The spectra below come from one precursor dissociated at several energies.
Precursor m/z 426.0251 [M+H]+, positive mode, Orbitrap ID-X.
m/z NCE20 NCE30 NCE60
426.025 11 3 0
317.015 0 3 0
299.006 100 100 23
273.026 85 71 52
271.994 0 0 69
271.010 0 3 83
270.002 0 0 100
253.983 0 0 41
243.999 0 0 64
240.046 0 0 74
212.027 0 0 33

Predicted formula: C19H12ClN5OS2. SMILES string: N#Cc1c(N)nc2sc(C(=O)Nc3ccc(Cl)cc3)c(N)c2c1-c1cccs1. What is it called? 3,6-diamino-N-(4-chlorophenyl)-5-cyano-4-(2-thienyl)thieno[2,3-b]pyridine-2-carboxamide.
